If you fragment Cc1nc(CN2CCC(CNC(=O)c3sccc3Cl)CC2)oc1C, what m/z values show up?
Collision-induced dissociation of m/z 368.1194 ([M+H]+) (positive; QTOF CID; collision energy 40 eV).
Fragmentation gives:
m/z | Relative intensity (%) | label
271.067 | 100 | C12H16ClN2OS+
144.952 | 48 | C5H2ClOS+
110.097 | 35 | C7H12N+
110.061 | 25 | C6H8NO+
228.025 | 15 | C10H11ClNOS+
259.067 | 6 | C11H16ClN2OS+
98.097 | 6 | C6H12N+
242.040 | 3 | C11H13ClNOS+
